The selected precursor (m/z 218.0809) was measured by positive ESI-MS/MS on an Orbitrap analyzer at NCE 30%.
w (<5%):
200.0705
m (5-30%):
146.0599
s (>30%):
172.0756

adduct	[M+H]+
formula	C12H11NO3
fragments	200.0705 C12H10NO2+; 172.0756 C11H10NO+; 146.0599 C9H8NO+
groups	carboxylic acid; benzene ring; pyridine
smiles	CC(C(=O)O)n1ccc2ccccc2c1=O
